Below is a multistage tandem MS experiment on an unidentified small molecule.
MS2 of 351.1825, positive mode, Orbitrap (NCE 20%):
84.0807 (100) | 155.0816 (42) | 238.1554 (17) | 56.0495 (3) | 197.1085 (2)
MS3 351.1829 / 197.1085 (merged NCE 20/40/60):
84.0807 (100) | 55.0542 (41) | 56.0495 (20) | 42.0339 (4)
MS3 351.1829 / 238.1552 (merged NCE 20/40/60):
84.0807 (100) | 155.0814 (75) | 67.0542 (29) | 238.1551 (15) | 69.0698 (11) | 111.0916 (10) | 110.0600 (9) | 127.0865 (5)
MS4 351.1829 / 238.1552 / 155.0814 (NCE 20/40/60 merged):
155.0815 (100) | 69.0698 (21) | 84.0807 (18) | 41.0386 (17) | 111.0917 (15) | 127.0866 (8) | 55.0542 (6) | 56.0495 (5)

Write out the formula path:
C17H24FN4O3+, minus C7H10N2O2 gives C10H14FN2O+
C17H24FN4O3+, minus C5H4FNO gives C12H20N3O2+, minus C5H9N gives C7H11N2O2+
ADDUCT: [M+H]+
FORMULA: C17H23FN4O3
SMILES: O=C1NCCCCC1NC(=O)N1CCC(Oc2ncccc2F)CC1
